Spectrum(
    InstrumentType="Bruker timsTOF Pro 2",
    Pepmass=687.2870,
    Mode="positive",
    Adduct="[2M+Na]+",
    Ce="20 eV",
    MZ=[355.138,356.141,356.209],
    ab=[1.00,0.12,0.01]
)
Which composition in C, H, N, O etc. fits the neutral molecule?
C16H20N4O4
Can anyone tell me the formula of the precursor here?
C32H40N8NaO8+
